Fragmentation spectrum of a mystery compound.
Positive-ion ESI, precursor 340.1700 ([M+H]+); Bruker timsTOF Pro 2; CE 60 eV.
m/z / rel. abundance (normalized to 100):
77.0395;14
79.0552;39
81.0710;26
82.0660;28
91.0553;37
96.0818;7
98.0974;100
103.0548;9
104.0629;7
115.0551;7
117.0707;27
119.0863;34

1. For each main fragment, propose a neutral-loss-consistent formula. 119.0863 C9H11+, 98.0974 C6H12N+, 91.0553 C7H7+, 82.0660 C5H8N+, 79.0552 C6H7+
2. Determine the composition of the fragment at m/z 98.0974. C6H12N+
3. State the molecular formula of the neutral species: C16H25N3O3S
4. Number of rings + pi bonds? 6
5. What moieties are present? sulfonamide; urea; benzene ring; piperidine
6. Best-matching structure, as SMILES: Cc1cccc(CCNC(=O)N2CCC(CS(N)(=O)=O)CC2)c1
